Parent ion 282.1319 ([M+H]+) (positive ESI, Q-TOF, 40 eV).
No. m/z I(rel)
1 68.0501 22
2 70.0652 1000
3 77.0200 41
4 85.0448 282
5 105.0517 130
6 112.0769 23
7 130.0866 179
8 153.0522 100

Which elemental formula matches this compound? C12H18F3NO3. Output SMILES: OC(=O)CC1CCCN1C(=O)CC(C)(C)C(F)(F)F. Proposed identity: 2-[1-(4,4,4-trifluoro-3,3-dimethylbutanoyl)pyrrolidin-2-yl]acetic acid.
